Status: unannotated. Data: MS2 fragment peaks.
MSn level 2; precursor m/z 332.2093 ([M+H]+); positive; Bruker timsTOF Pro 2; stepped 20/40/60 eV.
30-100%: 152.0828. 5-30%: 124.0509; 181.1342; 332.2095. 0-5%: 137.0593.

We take [M+H]+, so the intact neutral weighs 332.2093 - 1.0073 = 331.2020 Da.
Note: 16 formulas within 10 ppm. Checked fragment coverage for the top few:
C14H26FN5O3 +0.2 ppm, 100%
C15H30N3O3P -1.4 ppm, 100%
C17H25N5O2 +3.6 ppm, 100%
C12H26ClN9 +6.2 ppm, 100%
C14H29N5O2S -6.6 ppm, 100%
Fragment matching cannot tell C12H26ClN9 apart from C17H25N5O2; the correct formula is C17H25N5O2 (+3.6 ppm, RDBE 8).
Assign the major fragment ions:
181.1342 C10H17N2O+, loss of C7H9N3O
152.0828 C7H10N3O+, loss of C10H16N2O
124.0509 C5H6N3O+, loss of C12H20N2O
Formula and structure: C17H25N5O2; CCc1cc(NC(=O)C2CCCOC2c2cnn(CC)c2)n(C)n1
